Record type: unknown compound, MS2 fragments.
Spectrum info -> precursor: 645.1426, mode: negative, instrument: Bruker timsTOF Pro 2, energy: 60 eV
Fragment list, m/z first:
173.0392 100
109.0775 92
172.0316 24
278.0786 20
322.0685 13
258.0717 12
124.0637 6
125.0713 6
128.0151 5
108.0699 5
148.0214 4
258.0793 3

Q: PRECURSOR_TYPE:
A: [2M-H]-
Q: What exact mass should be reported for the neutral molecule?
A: 323.0751
Q: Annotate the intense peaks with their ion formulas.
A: 258.0717 C10H13FN3O2S-; 148.0214 C5H4F2NO2-; 128.0151 C5H3FNO2-; 109.0775 C6H9N2-
Q: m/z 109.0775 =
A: C6H9N2-
Q: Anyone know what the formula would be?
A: C11H15F2N3O4S
Q: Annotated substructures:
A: carboxylic acid; sulfonamide; pyrrolidine; imidazole
Q: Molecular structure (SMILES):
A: CC(C)c1nc(S(=O)(=O)N2CC(F)(F)CC2C(=O)O)c[nH]1
